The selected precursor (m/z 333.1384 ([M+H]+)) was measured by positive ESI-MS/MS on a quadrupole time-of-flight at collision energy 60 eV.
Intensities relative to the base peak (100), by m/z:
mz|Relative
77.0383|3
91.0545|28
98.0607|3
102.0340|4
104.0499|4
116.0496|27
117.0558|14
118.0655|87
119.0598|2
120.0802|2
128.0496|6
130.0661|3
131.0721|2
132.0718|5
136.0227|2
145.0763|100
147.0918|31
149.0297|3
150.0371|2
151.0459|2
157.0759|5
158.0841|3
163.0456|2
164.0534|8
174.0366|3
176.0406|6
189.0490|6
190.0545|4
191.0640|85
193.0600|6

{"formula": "C16H20N4O2S", "groups": "amide; lactam; nitrile; thioether; pyridine", "smiles": "Cc1nc(SCC(=O)NC2CCN(C)C2=O)c(C#N)c(C)c1C", "name": "2-[(3-cyano-4,5,6-trimethylpyridin-2-yl)sulfanyl]-N-(1-methyl-2-oxopyrrolidin-3-yl)acetamide"}
